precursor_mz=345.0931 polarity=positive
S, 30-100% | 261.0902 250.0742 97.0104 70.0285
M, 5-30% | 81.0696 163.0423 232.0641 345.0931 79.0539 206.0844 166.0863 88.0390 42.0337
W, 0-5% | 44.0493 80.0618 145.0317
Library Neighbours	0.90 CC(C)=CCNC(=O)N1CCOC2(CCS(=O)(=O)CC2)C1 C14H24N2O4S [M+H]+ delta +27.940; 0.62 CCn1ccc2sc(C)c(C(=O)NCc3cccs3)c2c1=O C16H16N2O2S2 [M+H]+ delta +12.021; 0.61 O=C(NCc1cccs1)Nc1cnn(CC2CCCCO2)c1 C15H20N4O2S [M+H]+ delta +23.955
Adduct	[M+H]+
Formula	C14H20N2O4S2
Smiles	O=C(NCc1cccs1)N1CCOC2(CCS(=O)(=O)CC2)C1
Instrument	Orbitrap ID-X
Collision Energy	merged NCE 15/20/60
